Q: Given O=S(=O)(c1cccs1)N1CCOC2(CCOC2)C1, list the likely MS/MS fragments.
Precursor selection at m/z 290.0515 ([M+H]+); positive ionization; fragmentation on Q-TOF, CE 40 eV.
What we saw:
abundant: m/z 98.990, 146.957 [C4H3O2S2+]
less abundant: m/z 82.994 [C4H3S+], 83.049 [C5H7O+], 84.082 [C5H10N+], 142.086 [C7H12NO2+], 148.953
CCS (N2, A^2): 156.6
